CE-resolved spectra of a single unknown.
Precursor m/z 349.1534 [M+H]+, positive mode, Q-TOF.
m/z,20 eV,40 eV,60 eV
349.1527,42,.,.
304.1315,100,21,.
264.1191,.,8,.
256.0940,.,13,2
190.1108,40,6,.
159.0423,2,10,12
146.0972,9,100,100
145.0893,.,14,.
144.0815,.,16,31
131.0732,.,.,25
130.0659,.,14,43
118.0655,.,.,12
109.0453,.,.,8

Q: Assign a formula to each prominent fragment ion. 304.1315 C18H17F3N+; 256.0940 C13H13F3NO+; 190.1108 C11H14N2O+; 159.0423 C8H6F3+; 131.0732 C9H9N+; 118.0655 C8H8N+. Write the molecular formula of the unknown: C19H19F3N2O. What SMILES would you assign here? CC1CC(C(N)=O)c2ccccc2N1Cc1ccccc1C(F)(F)F.
